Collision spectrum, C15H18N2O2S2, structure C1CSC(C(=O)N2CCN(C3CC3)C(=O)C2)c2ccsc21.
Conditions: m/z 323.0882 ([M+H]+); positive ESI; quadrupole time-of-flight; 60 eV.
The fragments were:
77.039 [0.03], 84.081 [0.02] <C5H10N+>, 97.011 [0.03] <C5H5S+>, 109.011 [0.02] <C6H5S+>, 111.027 [0.31] <C6H7S+>, 121.011 [0.96] <C7H5S+>, 122.019 [0.83] <C7H6S+>, 139.976 [0.11] <C6H4S2+>, 155.000 [1.00] <C7H7S2+>
